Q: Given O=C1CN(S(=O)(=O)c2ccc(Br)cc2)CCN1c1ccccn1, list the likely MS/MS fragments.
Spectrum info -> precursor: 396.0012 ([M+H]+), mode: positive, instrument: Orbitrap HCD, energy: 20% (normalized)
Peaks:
mz, rel_int
396.0018, 999
368.0065, 334
121.0755, 198
149.0943, 56
176.0816, 47
177.0895, 42
148.0864, 23
44.0011, 22
